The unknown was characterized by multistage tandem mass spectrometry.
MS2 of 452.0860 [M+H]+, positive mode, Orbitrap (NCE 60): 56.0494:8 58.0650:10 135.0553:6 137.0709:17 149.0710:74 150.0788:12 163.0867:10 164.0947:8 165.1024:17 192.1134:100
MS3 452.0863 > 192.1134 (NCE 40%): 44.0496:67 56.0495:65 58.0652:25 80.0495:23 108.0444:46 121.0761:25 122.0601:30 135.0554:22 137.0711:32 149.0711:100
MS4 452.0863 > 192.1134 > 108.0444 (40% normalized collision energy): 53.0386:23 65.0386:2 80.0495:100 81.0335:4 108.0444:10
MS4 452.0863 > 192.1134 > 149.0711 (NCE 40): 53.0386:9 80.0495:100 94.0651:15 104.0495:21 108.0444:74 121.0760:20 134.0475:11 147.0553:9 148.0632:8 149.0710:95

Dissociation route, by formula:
C20H23ClN3O3S2+ -(C10H9ClO2S2)-> C10H14N3O+ -(C2H5N)-> C8H9N2O+
Formula	C20H22ClN3O3S2
Smiles	COc1ccc(NS(=O)(=O)c2sc3ccc(Cl)cc3c2C)cc1N1CCNCC1
